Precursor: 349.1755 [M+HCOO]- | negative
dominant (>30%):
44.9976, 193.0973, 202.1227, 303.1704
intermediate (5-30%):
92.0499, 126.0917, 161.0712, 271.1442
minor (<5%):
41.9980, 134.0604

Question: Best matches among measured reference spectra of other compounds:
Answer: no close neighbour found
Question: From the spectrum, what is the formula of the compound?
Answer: C17H24N2O3
Question: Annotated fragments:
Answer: 303.1704 C17H23N2O3-; 271.1442 C16H19N2O2-; 202.1227 C13H16NO-; 193.0973 C10H13N2O2-; 161.0712 C9H9N2O-; 126.0917 C7H12NO-; 92.0499 C6H6N-
Question: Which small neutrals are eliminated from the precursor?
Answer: CH2O2 (formic acid from the adduct) to 303.1704
Question: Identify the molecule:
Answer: 3-[(cyclohexylcarbonyl)amino]-N-(2-methoxyethyl)benzamide
Question: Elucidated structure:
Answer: COCCNC(=O)c1cccc(NC(=O)C2CCCCC2)c1
Question: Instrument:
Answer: Orbitrap ID-X
Question: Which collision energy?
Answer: NCE 60%
